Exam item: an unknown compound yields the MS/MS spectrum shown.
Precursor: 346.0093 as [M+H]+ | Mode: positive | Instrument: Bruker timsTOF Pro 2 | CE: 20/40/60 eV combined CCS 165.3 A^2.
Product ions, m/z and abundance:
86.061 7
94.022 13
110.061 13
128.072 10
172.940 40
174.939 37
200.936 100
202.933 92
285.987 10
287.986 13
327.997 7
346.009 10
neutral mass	345.0012
precursor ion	C13H14BrFNO4+
fragments	200.936 C7H3BrFO+, 172.940 C6H3BrF+, 94.022 C6H3F+
formula	C13H13BrFNO4
rdbe	7
groups	carboxylic acid; amide; benzene ring; morpholine; aryl fluoride; aryl bromide
smiles	O=C(O)CC1CN(C(=O)c2ccc(Br)c(F)c2)CCO1
